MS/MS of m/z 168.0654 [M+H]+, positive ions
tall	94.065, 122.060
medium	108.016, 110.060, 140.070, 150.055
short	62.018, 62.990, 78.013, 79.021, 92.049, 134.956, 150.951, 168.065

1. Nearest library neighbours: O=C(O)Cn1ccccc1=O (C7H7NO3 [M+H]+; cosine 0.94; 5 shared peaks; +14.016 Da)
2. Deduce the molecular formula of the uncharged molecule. C8H9NO3
3. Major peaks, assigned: 150.055 C8H8NO2+; 122.060 C7H8NO+; 94.065 C6H8N+
4. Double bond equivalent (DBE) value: 5
5. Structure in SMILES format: Cc1ccn(CC(=O)O)c(=O)c1
6. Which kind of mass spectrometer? Orbitrap ID-X
7. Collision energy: NCE 30
